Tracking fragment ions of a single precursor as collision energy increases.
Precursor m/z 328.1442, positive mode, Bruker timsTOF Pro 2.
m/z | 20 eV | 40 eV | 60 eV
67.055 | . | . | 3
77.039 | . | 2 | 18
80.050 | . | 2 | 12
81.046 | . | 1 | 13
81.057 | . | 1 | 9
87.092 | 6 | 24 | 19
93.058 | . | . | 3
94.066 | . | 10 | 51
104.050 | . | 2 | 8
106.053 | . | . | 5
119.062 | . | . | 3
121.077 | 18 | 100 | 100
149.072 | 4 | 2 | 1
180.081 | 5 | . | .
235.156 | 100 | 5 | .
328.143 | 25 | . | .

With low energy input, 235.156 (C12H19N4O+) is the prominent product ion; with high energy input, 121.077 (C7H9N2+) is.
1. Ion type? [M+H]+
2. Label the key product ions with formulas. 235.156 C12H19N4O+, 121.077 C7H9N2+, 94.066 C6H8N+, 87.092 C4H11N2+, 81.046 C4H5N2+, 80.050 C5H6N+
3. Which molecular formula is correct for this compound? C13H21N5O3S
4. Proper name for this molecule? N-methyl-4-(4,5,6,7-tetrahydro-1H-indazole-6-carbonyl)piperazine-1-sulfonamide
5. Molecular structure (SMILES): CNS(=O)(=O)N1CCN(C(=O)C2CCc3cn[nH]c3C2)CC1
